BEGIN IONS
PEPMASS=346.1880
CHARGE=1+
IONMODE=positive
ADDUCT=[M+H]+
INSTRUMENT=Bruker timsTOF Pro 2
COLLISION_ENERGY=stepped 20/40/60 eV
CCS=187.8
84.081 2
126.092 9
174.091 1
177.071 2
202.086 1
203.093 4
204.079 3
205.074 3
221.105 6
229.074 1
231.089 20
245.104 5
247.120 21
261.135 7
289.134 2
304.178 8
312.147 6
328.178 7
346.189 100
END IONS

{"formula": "C17H23N5O3", "groups": "amide; methoxy; aniline nitrogen; benzene ring; piperazine; pyrimidine", "smiles": "n1c(N2CCN(C(C)=O)CC2C)nc(N)c2cc(OC)c(OC)cc12"}
